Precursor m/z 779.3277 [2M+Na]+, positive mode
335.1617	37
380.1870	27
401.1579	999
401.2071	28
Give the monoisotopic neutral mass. 378.1692
Proposed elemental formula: C21H22N4O3
Which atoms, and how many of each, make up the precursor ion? C42H44N8NaO6+
Instrument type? Bruker timsTOF Pro 2
Which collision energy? 20 eV
Collision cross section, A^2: 270.0
